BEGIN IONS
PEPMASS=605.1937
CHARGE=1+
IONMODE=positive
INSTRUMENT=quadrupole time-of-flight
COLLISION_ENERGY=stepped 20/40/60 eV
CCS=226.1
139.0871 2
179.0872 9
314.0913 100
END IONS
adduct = [2M+Na]+
neutral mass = 291.1019
formula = C14H14FN3O3
fragments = 314.0913 C14H14FN3NaO3+
smiles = Cc1nc(C(=O)N2CC(O)CC2c2cccc(F)c2)no1
